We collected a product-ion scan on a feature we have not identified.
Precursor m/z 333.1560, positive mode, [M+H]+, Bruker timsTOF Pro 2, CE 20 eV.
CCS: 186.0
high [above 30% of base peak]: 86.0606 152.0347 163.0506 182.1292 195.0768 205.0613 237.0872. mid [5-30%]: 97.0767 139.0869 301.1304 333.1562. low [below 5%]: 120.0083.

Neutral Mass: 332.1485
Precursor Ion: C16H21N4O4+
Formula: C16H20N4O4
Groups: ester, amide, methoxy, morpholine, pyrazole
Name: methyl 5-[3-(3,5-dimethyl-1H-pyrazol-4-yl)morpholine-4-carbonyl]-1H-pyrrole-2-carboxylate
Smiles: COC(=O)c1ccc(C(=O)N2CCOCC2c2c(C)n[nH]c2C)[nH]1
